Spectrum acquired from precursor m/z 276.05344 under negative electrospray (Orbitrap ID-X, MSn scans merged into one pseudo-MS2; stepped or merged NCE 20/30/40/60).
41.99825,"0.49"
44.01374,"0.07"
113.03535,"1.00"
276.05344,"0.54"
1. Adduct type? [M-H]-
2. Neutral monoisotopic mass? 277.0618
3. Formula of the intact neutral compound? C13H12ClN3O2
4. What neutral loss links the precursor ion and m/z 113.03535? C9H6ClN
5. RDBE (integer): 9
6. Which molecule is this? Necrostatin 2
7. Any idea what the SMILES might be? O=C1NC(Cc2c[nH]c3c(Cl)cccc23)C(=O)N1C
